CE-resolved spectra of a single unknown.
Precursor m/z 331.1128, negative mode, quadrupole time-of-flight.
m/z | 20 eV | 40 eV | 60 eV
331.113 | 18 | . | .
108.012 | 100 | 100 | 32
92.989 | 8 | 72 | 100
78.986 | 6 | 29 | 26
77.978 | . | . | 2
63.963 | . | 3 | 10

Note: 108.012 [C2H6NO2S-] is the top peak at low CE, replaced by 92.989 [CH3NO2S-] once the energy is high.
Question: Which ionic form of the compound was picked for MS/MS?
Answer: [M-H]-
Question: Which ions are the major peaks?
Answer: 108.012 C2H6NO2S-; 92.989 CH3NO2S-; 78.986 CH3O2S-
Question: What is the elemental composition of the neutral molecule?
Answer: C17H20N2O3S
Question: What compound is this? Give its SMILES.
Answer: CNS(=O)(=O)CC(=O)NCc1ccc(-c2cccc(C)c2)cc1
